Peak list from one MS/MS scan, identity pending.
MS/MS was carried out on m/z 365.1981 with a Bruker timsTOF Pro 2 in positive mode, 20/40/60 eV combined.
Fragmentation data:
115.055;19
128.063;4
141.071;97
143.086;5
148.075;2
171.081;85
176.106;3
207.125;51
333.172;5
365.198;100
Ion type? [M+H]+
Calculate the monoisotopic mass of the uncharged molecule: 364.1899
Assign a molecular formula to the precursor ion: C21H25N4O2+
Product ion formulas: 207.125 C10H15N4O+; 171.081 C12H11O+; 141.071 C11H9+
Peak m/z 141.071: C11H9+
Q: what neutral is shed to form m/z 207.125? C11H10O
Suggest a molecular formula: C21H24N4O2
DBE: 12
Structural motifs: alcohol, methoxy, aniline nitrogen, benzene ring, pyrrolidine, pyrimidine
Connectivity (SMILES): COc1ccc2ccccc2c1CNc1cc(N2CCCC2CO)ncn1
